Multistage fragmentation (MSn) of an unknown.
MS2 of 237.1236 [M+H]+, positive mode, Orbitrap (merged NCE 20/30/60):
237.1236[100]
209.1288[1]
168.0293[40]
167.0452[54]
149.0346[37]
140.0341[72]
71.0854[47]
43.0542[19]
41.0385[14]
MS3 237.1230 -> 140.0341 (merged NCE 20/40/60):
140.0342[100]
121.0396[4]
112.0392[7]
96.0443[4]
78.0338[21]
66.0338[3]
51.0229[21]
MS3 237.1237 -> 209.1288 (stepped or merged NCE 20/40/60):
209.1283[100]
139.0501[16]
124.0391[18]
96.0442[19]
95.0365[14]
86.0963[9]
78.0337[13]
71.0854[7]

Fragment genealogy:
C12H17N2O3+ -(CO)-> C11H17N2O2+
Formula	C12H16N2O3
Smiles	CC(C)(C)CNC(=O)c1ccc(C(=O)O)cn1
